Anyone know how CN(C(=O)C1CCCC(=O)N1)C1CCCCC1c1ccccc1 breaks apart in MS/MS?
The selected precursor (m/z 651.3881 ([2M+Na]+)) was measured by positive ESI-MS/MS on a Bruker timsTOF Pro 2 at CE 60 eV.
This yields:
ProductMz  RA
=====================
337.1896   100
135.0912   8
196.1011   6
157.1010   5
126.1274   5
92.0493    4
91.0553    4
157.0956   4
190.1621   4
65.0380    3
Ion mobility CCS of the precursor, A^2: 255.5
